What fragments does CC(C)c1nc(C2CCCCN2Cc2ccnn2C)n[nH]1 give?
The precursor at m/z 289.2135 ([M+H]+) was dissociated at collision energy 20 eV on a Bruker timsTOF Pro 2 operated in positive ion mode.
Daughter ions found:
Dominant, > 30 %	95.0607,178.1346,193.1457,289.2138
Intermediate, 5–30 %	84.0812,112.0875,206.1409,207.1612
CCS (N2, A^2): 170.5
